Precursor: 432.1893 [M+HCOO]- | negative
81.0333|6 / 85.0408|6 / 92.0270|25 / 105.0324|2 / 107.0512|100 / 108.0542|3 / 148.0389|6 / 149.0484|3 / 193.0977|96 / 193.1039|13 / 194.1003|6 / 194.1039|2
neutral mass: 387.1907
formula: C19H25N5O4
smiles: COc1cccc(C(=O)NCCNC(=O)Nc2cnn(CC3CCCO3)c2)c1
instrument: Bruker timsTOF Pro 2
collision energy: 60 eV
ccs: 210.8
